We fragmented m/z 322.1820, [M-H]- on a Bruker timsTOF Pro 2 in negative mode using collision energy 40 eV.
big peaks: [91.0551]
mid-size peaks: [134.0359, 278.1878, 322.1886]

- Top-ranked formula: C21H25NO2
- SMILES: O=C(O)c1cccc(CNC2(Cc3ccccc3)CCCCC2)c1
